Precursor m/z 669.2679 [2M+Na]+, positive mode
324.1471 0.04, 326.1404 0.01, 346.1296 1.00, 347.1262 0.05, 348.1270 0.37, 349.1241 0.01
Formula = C16H22ClN3O2
Instrument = Bruker timsTOF Pro 2
Collision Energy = 20 eV
Ccs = 254.4
